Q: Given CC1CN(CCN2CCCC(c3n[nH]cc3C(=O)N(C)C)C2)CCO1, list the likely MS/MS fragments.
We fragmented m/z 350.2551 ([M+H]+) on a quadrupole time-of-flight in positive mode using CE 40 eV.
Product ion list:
98.097 | 0.03 "C6H12N+"
128.108 | 1.00 "C7H14NO+"
133.077 | 0.13 "C8H9N2+"
161.072 | 0.33 "C9H9N2O+"
175.087 | 0.03 "C10H11N2O+"
204.114 | 0.44 "C11H14N3O+"
206.129 | 0.08 "C11H16N3O+"
249.172 | 0.86 "C13H21N4O+"
